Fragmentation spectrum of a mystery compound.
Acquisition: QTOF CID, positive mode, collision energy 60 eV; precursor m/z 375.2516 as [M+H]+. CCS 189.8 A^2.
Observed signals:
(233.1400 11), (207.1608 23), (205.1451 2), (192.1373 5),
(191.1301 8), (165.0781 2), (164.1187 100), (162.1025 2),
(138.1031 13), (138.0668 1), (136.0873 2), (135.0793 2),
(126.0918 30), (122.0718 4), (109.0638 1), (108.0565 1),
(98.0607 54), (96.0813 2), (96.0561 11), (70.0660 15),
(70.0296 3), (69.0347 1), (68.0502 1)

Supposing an [M+H]+ ion, M works out to 375.2516 - 1.0073 = 374.2443 Da.
Mass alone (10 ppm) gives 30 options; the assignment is C19H30N6O2, error +3.5 ppm, RDBE 8.
So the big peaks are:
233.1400 C12H17N4O+, loss of C7H14N2O
207.1608 C11H19N4+, loss of C8H12N2O2
191.1301 C10H15N4+, loss of C9H16N2O2
164.1187 C9H14N3+, loss of C10H17N3O2
138.1031 C7H12N3+, loss of C12H19N3O2
126.0918 C7H12NO+, loss of C12H19N5O
98.0607 C5H8NO+, loss of C14H23N5O
96.0561 C4H6N3+, loss of C15H25N3O2
70.0660 C4H8N+, loss of C15H23N5O2; pyrrolinium (proline/pyrrolidine immonium)
Interpreted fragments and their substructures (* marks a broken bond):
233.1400 *C(=O)N1CCn2c(C3CCCC3)nnc2C1C
207.1608 *N1CCn2c(C3CCCC3)nnc2C1C
191.1301 *C1c2nnc(C3CCCC3)n2CCN1*
138.1031 *c1nnc(C2CCCC2)n1*
The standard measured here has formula C19H30N6O2 and structure CC1c2nnc(C3CCCC3)n2CCN1C(=O)NCCCN1CCCC1=O.
